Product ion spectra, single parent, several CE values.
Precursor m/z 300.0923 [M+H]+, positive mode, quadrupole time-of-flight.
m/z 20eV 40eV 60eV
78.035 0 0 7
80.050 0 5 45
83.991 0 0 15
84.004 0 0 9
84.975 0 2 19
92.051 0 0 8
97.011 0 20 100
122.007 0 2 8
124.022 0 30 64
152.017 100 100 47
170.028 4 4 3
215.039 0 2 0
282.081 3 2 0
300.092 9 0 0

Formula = C14H13N5OS
Smiles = N(C(=O)c1csc(C2CC2)n1)c1[nH]nc(C2CC2)c1C#N
Name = N-(4-cyano-3-cyclopropyl-1H-pyrazol-5-yl)-2-cyclopropyl-1,3-thiazole-4-carboxamide
